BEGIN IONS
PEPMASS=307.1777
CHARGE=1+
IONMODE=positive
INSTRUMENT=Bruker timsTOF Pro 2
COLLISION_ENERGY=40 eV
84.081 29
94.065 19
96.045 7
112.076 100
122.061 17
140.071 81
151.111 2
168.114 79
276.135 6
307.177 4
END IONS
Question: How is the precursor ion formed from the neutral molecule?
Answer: [M+H]+
Question: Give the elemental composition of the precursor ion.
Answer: C15H23N4O3+
Question: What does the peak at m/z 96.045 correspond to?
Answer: C5H6NO+
Question: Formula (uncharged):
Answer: C15H22N4O3
Question: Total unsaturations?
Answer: 7
Question: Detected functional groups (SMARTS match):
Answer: amide; lactam; piperidine
Question: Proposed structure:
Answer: Cc1noc(C2CCN(C(=O)C3CCN(C)C(=O)C3)CC2)n1
